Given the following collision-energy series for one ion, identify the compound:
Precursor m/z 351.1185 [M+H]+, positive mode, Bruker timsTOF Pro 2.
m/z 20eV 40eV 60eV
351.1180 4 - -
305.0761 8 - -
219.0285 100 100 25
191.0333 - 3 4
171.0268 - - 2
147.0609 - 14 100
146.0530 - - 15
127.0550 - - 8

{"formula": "C17H19FN2O3S", "smiles": "CCOC(=O)NCCNC(=O)c1cc(C)c(-c2ccc(F)cc2)s1", "name": "ethyl N-(2-{[5-(4-fluorophenyl)-4-methylthiophen-2-yl]formamido}ethyl)carbamate"}
